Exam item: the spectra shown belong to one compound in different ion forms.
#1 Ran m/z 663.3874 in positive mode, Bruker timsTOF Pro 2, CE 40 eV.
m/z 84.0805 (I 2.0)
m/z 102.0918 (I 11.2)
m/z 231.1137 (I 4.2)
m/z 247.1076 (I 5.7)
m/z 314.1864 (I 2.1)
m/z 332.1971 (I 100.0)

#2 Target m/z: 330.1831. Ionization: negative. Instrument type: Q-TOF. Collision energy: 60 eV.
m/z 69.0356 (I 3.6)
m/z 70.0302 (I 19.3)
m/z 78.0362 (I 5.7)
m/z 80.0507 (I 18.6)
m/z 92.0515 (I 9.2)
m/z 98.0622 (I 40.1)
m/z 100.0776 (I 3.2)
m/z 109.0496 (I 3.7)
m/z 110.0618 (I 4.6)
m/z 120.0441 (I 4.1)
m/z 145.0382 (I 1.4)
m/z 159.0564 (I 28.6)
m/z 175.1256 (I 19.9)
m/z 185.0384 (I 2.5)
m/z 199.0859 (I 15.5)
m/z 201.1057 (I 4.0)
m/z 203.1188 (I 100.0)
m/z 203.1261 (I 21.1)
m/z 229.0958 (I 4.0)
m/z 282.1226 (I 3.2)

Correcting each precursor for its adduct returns 331.1901 from 663.3874 as [2M+H]+; 331.1904 from 330.1831 as [M-H]-.
{"formula": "C18H25N3O3", "fragments": "from the [2M+H]+ precursor, 332.1971 C18H26N3O3+, 247.1076 C13H15N2O3+, 231.1137 C13H15N2O2+, 102.0918 C5H12NO+", "smiles": "O=C(Nc1cccc(C(=O)N2CCCCC2)c1)N1CCCC(O)C1"}
